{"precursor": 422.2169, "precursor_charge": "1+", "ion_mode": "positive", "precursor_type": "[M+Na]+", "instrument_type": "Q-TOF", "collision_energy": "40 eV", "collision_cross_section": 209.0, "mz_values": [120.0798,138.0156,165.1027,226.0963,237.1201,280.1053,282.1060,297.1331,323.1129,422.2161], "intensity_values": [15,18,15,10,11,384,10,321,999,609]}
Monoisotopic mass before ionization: 399.2270. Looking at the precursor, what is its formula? C21H29N5NaO3+. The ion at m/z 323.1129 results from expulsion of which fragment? C4H14NNa. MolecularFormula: C21H29N5O3. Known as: 3-[(cyclohexylcarbamoyl)amino]-N-(1,5-dimethyl-3-oxo-2-phenyl-2,3-dihydro-1H-pyrazol-4-yl)propanamide. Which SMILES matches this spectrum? Cc1c(NC(=O)CCNC(=O)NC2CCCCC2)c(=O)n(-c2ccccc2)n1C.
